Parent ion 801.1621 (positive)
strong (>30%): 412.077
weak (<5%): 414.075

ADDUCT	[2M+Na]+
FORMULA	C18H19N3O3S2
INSTRUMENT	Bruker timsTOF Pro 2
COLLISION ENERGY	40 eV
CCS	287.7
